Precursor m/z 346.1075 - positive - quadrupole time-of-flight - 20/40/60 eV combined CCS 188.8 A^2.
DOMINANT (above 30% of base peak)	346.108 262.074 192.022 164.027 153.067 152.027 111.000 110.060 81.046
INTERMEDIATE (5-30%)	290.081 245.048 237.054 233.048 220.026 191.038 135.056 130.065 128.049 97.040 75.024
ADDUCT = [M+H]+
NEUTRAL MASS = 345.0993
FORMULA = C16H16ClN5O2
SMILES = CCc1ncc(CNC(=O)c2nnn(-c3ccccc3Cl)c2C)o1
